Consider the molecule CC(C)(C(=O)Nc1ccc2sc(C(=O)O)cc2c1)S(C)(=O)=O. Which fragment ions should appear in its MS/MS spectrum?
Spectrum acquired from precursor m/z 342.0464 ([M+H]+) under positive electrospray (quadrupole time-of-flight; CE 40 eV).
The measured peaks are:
234.060/1.000 [C12H12NO2S+]
193.020/0.664 [C9H7NO2S+]
148.022/0.349 [C8H6NS+]
176.018/0.294
190.069/0.293 [C11H12NS+]
245.051/0.201
244.043/0.181 [C13H10NO2S+]
150.038/0.158
